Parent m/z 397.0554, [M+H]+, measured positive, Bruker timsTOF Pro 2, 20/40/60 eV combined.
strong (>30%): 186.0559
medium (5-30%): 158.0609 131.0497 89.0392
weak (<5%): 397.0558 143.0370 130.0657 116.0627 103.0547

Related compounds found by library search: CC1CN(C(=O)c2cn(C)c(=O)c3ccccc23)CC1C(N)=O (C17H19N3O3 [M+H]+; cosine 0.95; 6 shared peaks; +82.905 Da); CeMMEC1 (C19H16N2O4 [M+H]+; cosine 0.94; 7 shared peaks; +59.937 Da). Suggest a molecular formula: C20H17BrN2O2. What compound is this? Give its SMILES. Cn1cc(C(=O)NC2CC2c2ccccc2Br)c2ccccc2c1=O.
